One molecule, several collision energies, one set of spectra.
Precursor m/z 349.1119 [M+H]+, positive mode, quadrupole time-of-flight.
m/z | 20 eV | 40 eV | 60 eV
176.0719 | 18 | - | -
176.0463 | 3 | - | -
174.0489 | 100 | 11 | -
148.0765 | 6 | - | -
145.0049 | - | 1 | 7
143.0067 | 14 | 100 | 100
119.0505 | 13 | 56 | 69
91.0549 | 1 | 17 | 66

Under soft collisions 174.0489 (C8H10ClFN+) leads; under hard collisions 143.0067 (C7H5ClF+) leads.
1. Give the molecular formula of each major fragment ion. 176.0719 C10H10NO2+; 174.0489 C8H10ClFN+; 143.0067 C7H5ClF+
2. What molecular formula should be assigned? C18H18ClFN2O2
3. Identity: N-[(2-chloro-6-fluorophenyl)methyl]-N-methyl-2-[(3-methylphenyl)formamido]acetamide
4. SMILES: Cc1cccc(C(=O)NCC(=O)N(C)Cc2c(F)cccc2Cl)c1
